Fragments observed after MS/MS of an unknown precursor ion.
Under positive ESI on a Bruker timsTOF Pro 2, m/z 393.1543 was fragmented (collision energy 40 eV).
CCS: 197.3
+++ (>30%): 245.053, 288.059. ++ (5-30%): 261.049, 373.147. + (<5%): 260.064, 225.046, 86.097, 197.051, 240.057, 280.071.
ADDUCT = [M+H]+
FORMULA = C19H19F3N4O2
SMILES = CC(C)CC(N)c1nc(-c2ccc(Oc3ccccc3C(F)(F)F)nc2)no1
